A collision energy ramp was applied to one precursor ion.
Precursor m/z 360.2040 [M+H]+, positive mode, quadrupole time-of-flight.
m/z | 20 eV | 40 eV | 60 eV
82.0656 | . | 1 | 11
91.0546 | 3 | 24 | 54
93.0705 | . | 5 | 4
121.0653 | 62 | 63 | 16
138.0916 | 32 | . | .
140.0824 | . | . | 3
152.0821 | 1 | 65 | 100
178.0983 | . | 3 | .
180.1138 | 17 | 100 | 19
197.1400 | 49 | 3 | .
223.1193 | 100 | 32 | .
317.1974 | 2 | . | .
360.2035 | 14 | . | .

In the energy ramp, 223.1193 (C10H15N4O2+) starts as the base peak and 152.0821 (C7H10N3O+) ends as it.
fragments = 223.1193 C10H15N4O2+; 197.1400 C9H17N4O+; 180.1138 C9H14N3O+; 152.0821 C7H10N3O+; 138.0916 C8H12NO+; 121.0653 C8H9O+; 91.0546 C7H7+
formula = C18H25N5O3
smiles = COc1ccccc1CNC(=O)NCCCn1nc2n(c1=O)CCCC2
